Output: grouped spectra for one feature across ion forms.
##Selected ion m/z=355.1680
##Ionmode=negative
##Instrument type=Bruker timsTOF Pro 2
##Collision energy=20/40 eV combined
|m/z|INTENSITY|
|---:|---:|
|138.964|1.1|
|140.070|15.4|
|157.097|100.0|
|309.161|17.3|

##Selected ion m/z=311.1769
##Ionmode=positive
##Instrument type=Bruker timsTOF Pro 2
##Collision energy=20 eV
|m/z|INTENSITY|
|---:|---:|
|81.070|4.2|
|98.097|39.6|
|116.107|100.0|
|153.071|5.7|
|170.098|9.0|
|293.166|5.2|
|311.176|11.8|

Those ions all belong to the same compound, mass 310.1698 from 355.1680 as [M+HCOO]-, 310.1696 from 311.1769 as [M+H]+.
formula	C16H23FN2O3
fragments	from the [M+HCOO]- precursor, 309.161 C16H22FN2O3-; 157.097 C7H13N2O2-
smiles	C1CCCC(O)C1NC(=O)NCCc1ccc(F)c(OC)c1
